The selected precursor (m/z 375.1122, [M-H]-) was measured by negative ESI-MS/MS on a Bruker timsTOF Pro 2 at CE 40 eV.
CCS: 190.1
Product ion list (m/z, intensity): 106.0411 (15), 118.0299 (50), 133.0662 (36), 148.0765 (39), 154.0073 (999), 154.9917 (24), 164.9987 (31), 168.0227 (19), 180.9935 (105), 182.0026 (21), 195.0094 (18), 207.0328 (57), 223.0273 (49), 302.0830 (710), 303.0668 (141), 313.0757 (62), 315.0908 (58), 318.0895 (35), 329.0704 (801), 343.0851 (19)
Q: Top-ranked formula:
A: C19H21ClN2O4
Q: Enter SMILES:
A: COc1cc(CNC2COc3ccccc3C2)cc(Cl)c1OCC(N)=O
